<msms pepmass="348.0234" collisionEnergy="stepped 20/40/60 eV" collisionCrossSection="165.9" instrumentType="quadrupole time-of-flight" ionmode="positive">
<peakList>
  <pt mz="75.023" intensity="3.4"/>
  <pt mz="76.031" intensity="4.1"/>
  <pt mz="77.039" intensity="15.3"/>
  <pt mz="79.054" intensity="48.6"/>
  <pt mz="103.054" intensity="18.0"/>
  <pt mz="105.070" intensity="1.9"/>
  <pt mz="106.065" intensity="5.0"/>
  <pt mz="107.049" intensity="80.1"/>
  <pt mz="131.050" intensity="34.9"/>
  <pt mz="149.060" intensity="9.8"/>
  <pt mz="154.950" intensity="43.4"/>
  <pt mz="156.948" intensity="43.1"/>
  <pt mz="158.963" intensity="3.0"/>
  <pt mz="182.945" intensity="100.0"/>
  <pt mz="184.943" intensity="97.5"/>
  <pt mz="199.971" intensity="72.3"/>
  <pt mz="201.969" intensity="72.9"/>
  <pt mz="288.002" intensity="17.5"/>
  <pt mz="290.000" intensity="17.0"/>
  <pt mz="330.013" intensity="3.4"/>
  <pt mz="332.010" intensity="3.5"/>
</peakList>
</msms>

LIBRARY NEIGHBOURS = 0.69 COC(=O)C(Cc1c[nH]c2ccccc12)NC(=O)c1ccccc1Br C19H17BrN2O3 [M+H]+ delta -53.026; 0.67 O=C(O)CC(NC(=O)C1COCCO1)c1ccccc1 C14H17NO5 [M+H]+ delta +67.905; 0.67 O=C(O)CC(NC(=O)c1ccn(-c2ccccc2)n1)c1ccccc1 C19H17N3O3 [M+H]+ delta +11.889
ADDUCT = [M+H]+
NEUTRAL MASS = 347.0157
FORMULA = C16H14BrNO3
PRECURSOR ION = C16H15BrNO3+
RDBE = 10
SMILES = O=C(O)CC(NC(=O)c1ccccc1Br)c1ccccc1
